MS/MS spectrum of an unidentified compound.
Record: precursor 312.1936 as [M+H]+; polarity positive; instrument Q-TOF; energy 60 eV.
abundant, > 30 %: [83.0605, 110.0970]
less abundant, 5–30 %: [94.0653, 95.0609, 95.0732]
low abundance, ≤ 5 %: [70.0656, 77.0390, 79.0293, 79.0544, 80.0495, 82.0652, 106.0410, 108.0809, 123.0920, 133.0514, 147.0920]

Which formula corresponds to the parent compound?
C16H21N7
Suggested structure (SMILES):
CN1CCCC(CNc2nccnc2C#N)C1c1cncn1C
